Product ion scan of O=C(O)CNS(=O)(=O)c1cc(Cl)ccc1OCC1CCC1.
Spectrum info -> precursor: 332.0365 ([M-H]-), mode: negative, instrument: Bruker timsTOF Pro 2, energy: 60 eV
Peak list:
77.966 0.03 (NO2S-) / 111.001 0.13 (C6H4Cl-) / 126.995 1.00 (C6H4ClO-) / 140.998 0.02 / 187.959 0.08 (C6H3ClNO2S-) / 205.969 0.03 (C6H5ClNO3S-)
